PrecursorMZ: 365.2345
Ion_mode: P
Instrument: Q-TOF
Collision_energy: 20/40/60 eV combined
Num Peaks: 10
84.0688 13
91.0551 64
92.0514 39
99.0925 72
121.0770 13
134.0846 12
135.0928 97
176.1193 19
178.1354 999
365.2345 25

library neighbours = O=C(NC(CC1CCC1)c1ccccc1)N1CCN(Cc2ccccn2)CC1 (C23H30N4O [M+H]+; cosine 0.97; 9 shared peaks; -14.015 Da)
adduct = [M+H]+
formula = C22H28N4O
rdbe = 11
groups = tertiary amine, urea, benzene ring, pyridine, piperazine
smiles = O=C(NC(Cc1ccccc1)C1CC1)N1CCN(Cc2ccccn2)CC1
